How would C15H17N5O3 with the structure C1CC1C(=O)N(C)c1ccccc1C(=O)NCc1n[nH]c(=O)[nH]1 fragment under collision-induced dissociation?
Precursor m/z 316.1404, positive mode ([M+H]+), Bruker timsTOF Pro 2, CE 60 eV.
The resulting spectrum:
peak_mz	INTENSITY	ion
69.034	0.586	C4H5O+
77.039	0.592	C6H5+
79.054	0.408	C6H7+
91.055	0.560	C7H7+
106.065	0.741	C7H8N+
116.049	1.000	C8H6N+
130.066	0.206	C9H8N+
131.074	0.572	C9H9N+
134.060	0.913	C8H8NO+
146.062	0.122	C9H8NO+
146.097	0.304	C10H12N+
160.078	0.125	C10H10NO+
CCS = 163.3
